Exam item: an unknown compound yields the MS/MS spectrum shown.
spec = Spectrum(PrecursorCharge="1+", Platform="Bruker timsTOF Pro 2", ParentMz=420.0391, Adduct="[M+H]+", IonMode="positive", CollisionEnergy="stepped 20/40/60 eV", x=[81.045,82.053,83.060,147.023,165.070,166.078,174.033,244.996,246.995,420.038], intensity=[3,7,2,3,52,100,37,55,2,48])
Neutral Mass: 419.0303
Fragments: 244.996 C13H10Br+, 166.078 C13H10+, 165.070 C13H9+
Formula: C18H18BrN3O2S
Smiles: CN(C(c1ccccc1)c1ccccc1Br)S(=O)(=O)c1ccnn1C
